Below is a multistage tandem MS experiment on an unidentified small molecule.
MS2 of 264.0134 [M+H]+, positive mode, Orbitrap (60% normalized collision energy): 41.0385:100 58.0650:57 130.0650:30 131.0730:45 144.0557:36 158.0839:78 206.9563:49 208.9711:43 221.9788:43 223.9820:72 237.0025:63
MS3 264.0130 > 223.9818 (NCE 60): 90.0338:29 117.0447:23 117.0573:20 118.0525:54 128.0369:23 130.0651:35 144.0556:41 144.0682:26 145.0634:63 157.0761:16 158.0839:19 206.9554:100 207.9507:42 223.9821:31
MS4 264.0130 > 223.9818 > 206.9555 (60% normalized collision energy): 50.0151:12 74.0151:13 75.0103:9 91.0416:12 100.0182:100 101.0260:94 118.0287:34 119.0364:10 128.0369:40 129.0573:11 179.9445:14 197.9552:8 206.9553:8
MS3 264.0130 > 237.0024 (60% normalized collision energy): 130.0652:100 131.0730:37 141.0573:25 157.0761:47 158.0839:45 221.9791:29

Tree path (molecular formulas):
C11H11BrN3+ -(C3H4)-> C8H7BrN3+ -(H3N)-> C8H4BrN2+
C11H11BrN3+ -(CHN)-> C10H10BrN2+
What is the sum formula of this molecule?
C11H10BrN3
What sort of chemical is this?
Benzodiazines
Name:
SMER28
Molecular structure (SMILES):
C=CCNc1ncnc2ccc(Br)cc12
